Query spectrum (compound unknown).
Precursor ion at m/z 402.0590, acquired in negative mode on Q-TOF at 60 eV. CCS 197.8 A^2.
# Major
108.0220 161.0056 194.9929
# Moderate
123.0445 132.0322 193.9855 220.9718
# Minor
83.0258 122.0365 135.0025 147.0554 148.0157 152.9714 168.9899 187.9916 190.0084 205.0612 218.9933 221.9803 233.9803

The [M-H]- assignment implies a neutral mass of 402.0590 + 1.0073 = 403.0663 Da.
10 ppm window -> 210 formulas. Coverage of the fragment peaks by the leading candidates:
C18H17N3O4S2 +0.6 ppm, 100%
C15H13ClF3N5O3 +0.9 ppm, 100%
C14H13F3N5O4P +1.4 ppm, 100%
Fragment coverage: C18H17N3O4S2 equals C15H13ClF3N5O3. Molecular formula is C18H17N3O4S2 (+0.6 ppm, RDBE 12).
Fragment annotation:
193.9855 C7H4N3S2-, loss of C11H12O4
123.0445 C7H7O2-, loss of C11H9N3O2S2
Pieces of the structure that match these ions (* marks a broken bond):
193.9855 *Nc1nc(-c2cccs2)c(N*)s1
123.0445 *Oc1ccccc1OC
Structure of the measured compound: N-[5-acetamido-4-(thiophen-2-yl)-1,3-thiazol-2-yl]-2-(2-methoxyphenoxy)acetamide, C18H17N3O4S2, COc1ccccc1OCC(=O)Nc1nc(-c2cccs2)c(NC(C)=O)s1.
